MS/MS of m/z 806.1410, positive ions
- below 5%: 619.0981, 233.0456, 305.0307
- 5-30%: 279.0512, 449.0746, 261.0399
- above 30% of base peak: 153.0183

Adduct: [M+NH4]+
Neutral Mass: 788.1072
Formula: C34H28O22
Class: Tannins
Np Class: Shikimates and Phenylpropanoids > Phenolic acids (C6-C1) > Gallotannins
Groups: ester, phenol, alcohol, benzene ring
Smiles: O=C(OCC1OC(OC(=O)c2cc(O)c(O)c(O)c2)C(OC(=O)c2cc(O)c(O)c(O)c2)C(O)C1OC(=O)c1cc(O)c(O)c(O)c1)c1cc(O)c(O)c(O)c1
Name: 1,2,4,6-tetragalloylglucose
Reported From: Punica granatum, Phyllanthus niruri and 1 more
Instrument: Orbitrap ID-X
Collision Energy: NCE 20
